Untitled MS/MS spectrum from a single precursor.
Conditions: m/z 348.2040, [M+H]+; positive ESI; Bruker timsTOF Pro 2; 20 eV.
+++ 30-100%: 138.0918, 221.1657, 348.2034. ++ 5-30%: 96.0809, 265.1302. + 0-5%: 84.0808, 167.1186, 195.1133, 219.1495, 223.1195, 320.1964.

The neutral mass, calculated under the [M+H]+ assumption, is 348.2040 - 1.0073 = 347.1967 Da.
Considering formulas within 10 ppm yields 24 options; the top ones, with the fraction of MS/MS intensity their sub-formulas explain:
C15H30N3O4P -1.9 ppm, 99%
C17H25N5O3 +2.8 ppm, 100%
C12H26ClN9O +5.3 ppm, 100%
C11H26N9O2P +5.8 ppm, 100%
C15H24F3N5O +9.9 ppm, 100%
Candidate C17H25N5O3 preferred (+2.8 ppm, RDBE 8); candidates such as C12H26ClN9O achieve the same coverage only with more heteroatom kinds.
The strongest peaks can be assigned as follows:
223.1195 C10H15N4O2+, loss of C7H11NO
221.1657 C13H21N2O+, loss of C4H5N3O2
167.1186 C9H15N2O+, loss of C8H11N3O2
138.0918 C8H12NO+, loss of C9H14N4O2
96.0809 C6H10N+, loss of C11H16N4O3
Interpreted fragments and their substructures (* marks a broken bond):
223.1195 *CN1CCC(n2cc(C(=O)OC)nn2)CC1
221.1657 *C1CCN(Cc2ncc(C(C)(C)C)o2)CC1
138.0918 *Cc1ncc(C(C)(C)C)o1
96.0809 *CN1CCC(*)CC1
Here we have methyl 1-{1-[(5-tert-butyl-1,3-oxazol-2-yl)methyl]piperidin-4-yl}-1H-1,2,3-triazole-4-carboxylate, C17H25N5O3, whose SMILES is COC(=O)c1cn(C2CCN(Cc3ncc(C(C)(C)C)o3)CC2)nn1.
